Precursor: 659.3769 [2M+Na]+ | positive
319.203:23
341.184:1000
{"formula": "C18H26N2O3", "precursor_ion": "C36H52N4NaO6+", "instrument": "Bruker timsTOF Pro 2", "collision_energy": "20/40/60 eV combined", "ccs": "250.5"}
